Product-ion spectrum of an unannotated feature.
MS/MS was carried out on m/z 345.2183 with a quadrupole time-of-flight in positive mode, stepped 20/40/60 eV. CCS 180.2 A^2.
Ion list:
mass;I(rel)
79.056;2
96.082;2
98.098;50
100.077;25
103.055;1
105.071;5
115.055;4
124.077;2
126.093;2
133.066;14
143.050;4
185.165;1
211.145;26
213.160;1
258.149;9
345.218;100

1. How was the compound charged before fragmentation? [M+H]+
2. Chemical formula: C20H28N2O3
3. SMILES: c12ccccc1CC(O)(C(=O)N1CCC(CN3CCOCC3)CC1)C2
4. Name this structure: 2-{4-[(morpholin-4-yl)methyl]piperidine-1-carbonyl}-2,3-dihydro-1H-inden-2-ol
